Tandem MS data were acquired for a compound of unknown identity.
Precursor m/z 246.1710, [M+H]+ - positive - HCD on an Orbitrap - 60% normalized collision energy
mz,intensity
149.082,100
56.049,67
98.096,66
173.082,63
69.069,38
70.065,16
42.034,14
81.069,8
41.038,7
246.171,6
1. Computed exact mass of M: 245.1640
2. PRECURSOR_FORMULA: C13H20N5+
3. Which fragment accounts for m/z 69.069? C5H9+
4. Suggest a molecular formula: C13H19N5
5. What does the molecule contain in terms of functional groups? secondary amine, piperidine, pyrimidine
6. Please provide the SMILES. CC1CCNCC1N(C)c1ncnc2[nH]ccc12
